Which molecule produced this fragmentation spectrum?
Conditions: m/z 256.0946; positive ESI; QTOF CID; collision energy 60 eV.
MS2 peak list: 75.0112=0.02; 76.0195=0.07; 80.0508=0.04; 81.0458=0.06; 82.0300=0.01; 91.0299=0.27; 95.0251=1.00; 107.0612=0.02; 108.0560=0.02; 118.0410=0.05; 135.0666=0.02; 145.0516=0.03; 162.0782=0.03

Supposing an [M+H]+ ion, M works out to 256.0946 - 1.0073 = 255.0873 Da.
24 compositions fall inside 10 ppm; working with C11H9N7O (+1.8 ppm; RDBE 11).
Breaking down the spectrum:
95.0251 C4H3N2O+, loss of C7H7N5
91.0299 C5H3N2+, loss of C6H7N5O
80.0508 C5H6N+, loss of C6H4N6O
76.0195 C5H2N+, loss of C6H8N6O
Answer: C11H9N7O, O=C(Nc1ccc(-n2cncn2)cn1)c1cc[nH]n1
